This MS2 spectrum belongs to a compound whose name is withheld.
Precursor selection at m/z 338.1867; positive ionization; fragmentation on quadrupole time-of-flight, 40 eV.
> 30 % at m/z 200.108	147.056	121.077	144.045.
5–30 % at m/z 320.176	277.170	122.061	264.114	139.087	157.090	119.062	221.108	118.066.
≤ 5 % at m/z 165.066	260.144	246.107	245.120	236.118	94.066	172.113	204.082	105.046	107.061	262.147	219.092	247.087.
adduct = [M+H]+
formula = C20H23N3O2
smiles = CC(C)(C)c1ccc2[nH]c(C(=O)NC(CO)c3cccnc3)cc2c1
